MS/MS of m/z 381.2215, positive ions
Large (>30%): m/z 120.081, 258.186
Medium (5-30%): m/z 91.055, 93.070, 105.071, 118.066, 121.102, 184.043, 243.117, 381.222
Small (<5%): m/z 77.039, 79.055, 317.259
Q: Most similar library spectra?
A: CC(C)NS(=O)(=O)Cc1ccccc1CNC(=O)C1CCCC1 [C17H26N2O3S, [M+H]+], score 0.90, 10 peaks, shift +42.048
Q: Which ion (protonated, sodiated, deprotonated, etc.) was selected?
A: [M+H]+
Q: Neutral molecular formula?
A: C20H32N2O3S
Q: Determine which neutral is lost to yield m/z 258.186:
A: C3H9NO2S
Q: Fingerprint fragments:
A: 91.055 = benzyl/tropylium; 77.039 = phenyl
Q: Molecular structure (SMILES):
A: CC(C)NS(=O)(=O)Cc1ccccc1CNC(=O)CCC1CCCCC1
Q: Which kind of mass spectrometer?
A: Bruker timsTOF Pro 2
Q: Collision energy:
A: 20/40/60 eV combined
Q: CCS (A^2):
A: 193.9
